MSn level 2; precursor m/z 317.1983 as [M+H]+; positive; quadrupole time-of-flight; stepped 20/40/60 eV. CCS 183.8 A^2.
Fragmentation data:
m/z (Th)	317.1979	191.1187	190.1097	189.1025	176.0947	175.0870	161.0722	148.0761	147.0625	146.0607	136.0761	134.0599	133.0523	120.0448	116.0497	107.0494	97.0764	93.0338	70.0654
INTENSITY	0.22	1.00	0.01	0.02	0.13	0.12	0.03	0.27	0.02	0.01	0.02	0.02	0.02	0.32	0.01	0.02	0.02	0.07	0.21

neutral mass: 316.1899
formula: C17H24N4O2
precursor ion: C17H25N4O2+
smiles: CC(C)Cc1nc(CN2CCN(c3ccc(O)cc3)CC2)no1
name: 4-(4-{[5-(2-methylpropyl)-1,2,4-oxadiazol-3-yl]methyl}piperazin-1-yl)phenol
